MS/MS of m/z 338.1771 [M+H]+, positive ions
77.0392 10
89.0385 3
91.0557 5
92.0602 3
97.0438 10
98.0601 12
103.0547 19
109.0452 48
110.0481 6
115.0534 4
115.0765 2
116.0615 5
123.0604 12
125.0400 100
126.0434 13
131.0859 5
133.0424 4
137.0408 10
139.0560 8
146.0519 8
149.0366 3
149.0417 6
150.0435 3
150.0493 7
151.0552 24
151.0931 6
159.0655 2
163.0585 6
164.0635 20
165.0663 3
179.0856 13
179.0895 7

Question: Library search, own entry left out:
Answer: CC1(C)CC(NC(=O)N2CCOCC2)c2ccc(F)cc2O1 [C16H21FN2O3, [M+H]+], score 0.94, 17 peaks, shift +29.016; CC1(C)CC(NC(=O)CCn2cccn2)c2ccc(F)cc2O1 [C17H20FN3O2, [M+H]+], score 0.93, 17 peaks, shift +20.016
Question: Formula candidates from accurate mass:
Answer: C15H25F2NO5 (-0.8 ppm), C11H21F6N5 (-0.9 ppm), C13H28ClN5OS (-1.4 ppm), C18H24FNO4 (+2.6 ppm); 34 CHNOPSFCl formulas within 10 ppm
Question: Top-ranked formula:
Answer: C18H24FNO4
Question: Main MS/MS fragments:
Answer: 164.0635 C10H9FO+, 151.0552 C9H8FO+, 125.0400 C7H6FO+, 109.0452 C7H6F+, 103.0547 C8H7+
Question: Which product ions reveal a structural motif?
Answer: 109.0452 = fluorobenzyl
Question: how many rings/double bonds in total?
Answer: 7
Question: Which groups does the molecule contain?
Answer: amide, methoxy, benzene ring, aryl fluoride
Question: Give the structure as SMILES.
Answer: CC1(C)CC(NC(=O)C2(OC)CCOCC2)c2ccc(F)cc2O1
Question: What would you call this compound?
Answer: N-(7-fluoro-2,2-dimethyl-3,4-dihydro-2H-1-benzopyran-4-yl)-4-methoxyoxane-4-carboxamide
Question: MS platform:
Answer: Bruker timsTOF Pro 2
Question: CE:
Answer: 60 eV
Question: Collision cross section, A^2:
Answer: 180.6
